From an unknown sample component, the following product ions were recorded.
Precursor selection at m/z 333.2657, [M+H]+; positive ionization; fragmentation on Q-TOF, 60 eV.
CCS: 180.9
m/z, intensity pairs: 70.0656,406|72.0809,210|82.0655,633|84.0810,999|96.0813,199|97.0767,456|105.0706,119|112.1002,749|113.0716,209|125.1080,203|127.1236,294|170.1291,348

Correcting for [M+H]+, the parent compound comes out at 333.2657 - 1.0073 = 332.2584 Da.
Filtering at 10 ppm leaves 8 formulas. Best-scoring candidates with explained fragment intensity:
C16H33FN4O2 -1.0 ppm, 98%
C19H32N4O +2.4 ppm, 100%
C16H36N4OS -7.7 ppm, 98%
Final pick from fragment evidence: C19H32N4O, at +2.4 ppm, RDBE 6.
Annotated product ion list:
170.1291 C8H16N3O+, loss of C11H17N
127.1236 C7H15N2+, loss of C12H18N2O
113.0716 C5H9N2O+, loss of C14H24N2
112.1002 C6H12N2+, loss of C13H21N2O
97.0767 C5H9N2+, loss of C14H24N2O
84.0810 C5H10N+, loss of C14H23N3O
82.0655 C5H8N+, loss of C14H25N3O
72.0809 C4H10N+, loss of C15H23N3O
70.0656 C4H8N+, loss of C15H25N3O
Annotated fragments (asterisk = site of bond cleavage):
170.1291 *C(=O)NCC1CN(C)CCN1C
127.1236 *CC1CN(C)CCN1C
112.1002 *C1CN(C)CCN1C
72.0809 *CCN(C)C*
Taken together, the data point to CC(C)c1ccc(CCNC(=O)NCC2CN(C)CCN2C)cc1 (C19H32N4O).
